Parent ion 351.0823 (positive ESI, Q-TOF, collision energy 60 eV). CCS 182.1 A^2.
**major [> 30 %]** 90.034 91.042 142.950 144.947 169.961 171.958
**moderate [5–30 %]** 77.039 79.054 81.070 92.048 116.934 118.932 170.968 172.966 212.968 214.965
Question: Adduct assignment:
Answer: [M+H]+
Question: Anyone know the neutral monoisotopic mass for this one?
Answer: 350.0742
Question: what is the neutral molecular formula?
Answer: C15H19BrN4O
Question: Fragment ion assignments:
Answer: 169.961 C6H5BrN+; 91.042 C6H5N+; 90.034 C6H4N+
Question: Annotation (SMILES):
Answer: Brc1cncc(CNc2nnc(CC3CCCCC3)o2)c1
Question: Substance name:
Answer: N-[(5-bromopyridin-3-yl)methyl]-5-(cyclohexylmethyl)-1,3,4-oxadiazol-2-amine
